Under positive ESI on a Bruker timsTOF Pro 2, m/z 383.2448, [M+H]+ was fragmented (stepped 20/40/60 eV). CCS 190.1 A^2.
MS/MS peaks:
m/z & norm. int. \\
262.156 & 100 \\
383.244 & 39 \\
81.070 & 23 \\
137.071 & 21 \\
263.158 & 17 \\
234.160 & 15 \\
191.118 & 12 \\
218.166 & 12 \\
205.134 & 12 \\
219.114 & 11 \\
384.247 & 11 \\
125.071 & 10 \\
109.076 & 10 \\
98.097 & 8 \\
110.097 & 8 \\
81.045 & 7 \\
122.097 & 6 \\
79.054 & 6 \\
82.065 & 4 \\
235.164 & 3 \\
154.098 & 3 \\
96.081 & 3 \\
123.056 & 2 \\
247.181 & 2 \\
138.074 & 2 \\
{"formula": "C22H30N4O2", "smiles": "c1(NC(=O)C2(CNC(=O)C3(C#N)CCCNC3)CCCC2)ccc(C)c(C)c1"}
